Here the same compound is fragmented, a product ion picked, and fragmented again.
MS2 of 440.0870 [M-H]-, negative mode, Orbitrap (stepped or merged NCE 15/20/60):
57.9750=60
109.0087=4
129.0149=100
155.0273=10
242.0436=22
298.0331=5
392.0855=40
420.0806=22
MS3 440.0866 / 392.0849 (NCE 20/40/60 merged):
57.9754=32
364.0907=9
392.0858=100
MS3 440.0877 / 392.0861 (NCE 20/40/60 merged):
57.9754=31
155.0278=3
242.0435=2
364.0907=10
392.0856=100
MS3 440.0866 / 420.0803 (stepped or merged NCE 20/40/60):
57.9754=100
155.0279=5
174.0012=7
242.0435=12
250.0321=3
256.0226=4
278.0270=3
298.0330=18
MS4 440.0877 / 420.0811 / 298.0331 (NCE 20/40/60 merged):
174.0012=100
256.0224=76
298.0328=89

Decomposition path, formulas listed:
C22H16F2N3O3S-, minus FH gives C22H15FN3O3S-
Composition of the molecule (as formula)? C22H17F2N3O3S
Give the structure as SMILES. C(Oc1ccc(F)cc1F)C(=O)Nc1cccc(-c2csc3nc(C)c(C)c(=O)n23)c1
